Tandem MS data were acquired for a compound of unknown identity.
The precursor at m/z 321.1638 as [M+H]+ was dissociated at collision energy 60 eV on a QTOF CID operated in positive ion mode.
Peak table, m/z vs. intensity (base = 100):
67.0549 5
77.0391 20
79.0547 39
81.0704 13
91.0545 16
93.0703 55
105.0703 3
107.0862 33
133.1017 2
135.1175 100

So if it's [M+H]+, the molecule itself is 321.1638 - 1.0073 = 320.1565 Da.
Got 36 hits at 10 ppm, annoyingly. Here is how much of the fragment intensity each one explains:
C25H20 +0.1 ppm, 100%
C17H21F5 +0.6 ppm, 100%
C17H24N2O2S +2.1 ppm, 100%
Explained-intensity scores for C17H24N2O2S and C25H20 are indistinguishable; the molecular formula is C17H24N2O2S (+2.1 ppm, RDBE 7).
Interpretation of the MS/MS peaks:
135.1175 C10H15+, loss of C7H10N2O2S
107.0862 C8H11+, loss of C9H14N2O2S
93.0703 C7H9+, loss of C10H16N2O2S
81.0704 C6H9+, loss of C11H16N2O2S
79.0547 C6H7+, loss of C11H18N2O2S
Substructures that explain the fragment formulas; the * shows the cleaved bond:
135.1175 *C12CC3CC(CC(C3)C1)C2
All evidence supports C17H24N2O2S with the connectivity Cc1cc(CSCC(=O)NC23CC4CC(CC(C4)C2)C3)no1.
